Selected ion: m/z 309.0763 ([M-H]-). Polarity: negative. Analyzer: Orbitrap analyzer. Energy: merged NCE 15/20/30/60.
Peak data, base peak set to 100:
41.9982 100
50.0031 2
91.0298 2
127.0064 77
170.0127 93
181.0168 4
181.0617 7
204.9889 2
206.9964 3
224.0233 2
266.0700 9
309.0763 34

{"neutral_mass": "310.0833", "precursor_ion": "C13H14ClN4O3-", "fragments": "170.0127 C6H5ClN3O-; 127.0064 C5H4ClN2-; 41.9982 CNO-", "diagnostic_ions": "41.9982 = cyanate", "formula": "C13H15ClN4O3", "rdbe": "8", "smiles": "CC(C)N1C(=O)CC(NC(=O)Nc2cncc(Cl)c2)C1=O"}
